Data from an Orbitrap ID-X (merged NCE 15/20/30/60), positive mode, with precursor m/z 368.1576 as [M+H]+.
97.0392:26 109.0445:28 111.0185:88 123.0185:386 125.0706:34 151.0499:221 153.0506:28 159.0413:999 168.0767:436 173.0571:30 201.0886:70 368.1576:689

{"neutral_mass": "367.1508", "formula": "C18H20F3N3O2", "precursor_ion": "C18H21F3N3O2+", "fragments": "168.0767 C7H10N3O2+, 159.0413 C8H6F3+, 123.0185 C5H3N2O2+", "smiles": "CC(C)C(NC(=O)c1cnn2c1OCCC2)c1cccc(C(F)(F)F)c1"}
